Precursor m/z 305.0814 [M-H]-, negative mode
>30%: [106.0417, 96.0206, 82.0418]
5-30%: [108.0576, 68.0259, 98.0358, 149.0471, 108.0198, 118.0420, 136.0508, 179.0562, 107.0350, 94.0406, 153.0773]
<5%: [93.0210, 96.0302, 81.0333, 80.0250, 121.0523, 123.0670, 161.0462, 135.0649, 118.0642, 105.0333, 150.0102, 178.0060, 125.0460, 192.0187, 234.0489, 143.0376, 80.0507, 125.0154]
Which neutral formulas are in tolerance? C14H15ClN4O2 (+1.1 ppm), C13H23O2PS2 (+3.2 ppm), C13H19ClO6 (+5.4 ppm), C10H11ClN10 (+9.8 ppm); 68 CHNOPSFCl formulas within 10 ppm. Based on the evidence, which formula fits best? C14H15ClN4O2. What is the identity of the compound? 5-chloro-2-methyl-N-[(2R,3S)-2-(1H-1,2,4-triazol-5-yl)oxolan-3-yl]benzamide. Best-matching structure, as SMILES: Cc1ccc(Cl)cc1C(=O)NC1CCOC1c1ncn[nH]1. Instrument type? Bruker timsTOF Pro 2. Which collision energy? 60 eV. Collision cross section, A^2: 170.5.
